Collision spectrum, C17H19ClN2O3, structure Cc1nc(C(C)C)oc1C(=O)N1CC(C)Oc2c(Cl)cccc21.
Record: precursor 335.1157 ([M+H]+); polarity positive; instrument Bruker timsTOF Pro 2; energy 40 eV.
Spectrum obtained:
335.116/100.0 <C17H20ClN2O3+>
293.069/56.4 <C14H14ClN2O3+>
230.106/47.2 <C13H14N2O2+>
224.039/52.7
223.028/44.5 <C10H8ClN2O2+>
195.033/37.9
182.037/49.7 <C9H9ClNO+>
154.006/85.1 <C7H5ClNO+>
152.071/51.9 <C8H10NO2+>
146.061/25.0 <C9H8NO+>
124.076/33.2 <C7H10NO+>
